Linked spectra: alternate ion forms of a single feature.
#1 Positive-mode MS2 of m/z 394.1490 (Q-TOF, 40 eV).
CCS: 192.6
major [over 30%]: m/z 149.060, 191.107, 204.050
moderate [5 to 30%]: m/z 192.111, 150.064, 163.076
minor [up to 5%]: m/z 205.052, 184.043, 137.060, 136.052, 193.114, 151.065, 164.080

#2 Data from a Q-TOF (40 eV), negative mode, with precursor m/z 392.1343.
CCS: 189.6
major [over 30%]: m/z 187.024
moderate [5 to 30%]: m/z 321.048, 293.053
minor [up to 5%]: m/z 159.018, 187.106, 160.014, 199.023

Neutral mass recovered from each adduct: 393.1417 from 394.1490 as [M+H]+; 393.1416 from 392.1343 as [M-H]-.
Which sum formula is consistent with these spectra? C18H18F3N5O2. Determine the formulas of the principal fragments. from the [M+H]+ precursor, 204.050 C6H5F3N5+, 191.107 C12H15O2+, 184.043 C6H4F2N5+, 163.076 C10H11O2+, 149.060 C9H9O2+. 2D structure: CC(C)C(Nc1ccc2nnc(C(F)(F)F)n2n1)c1ccc2c(c1)OCCO2.
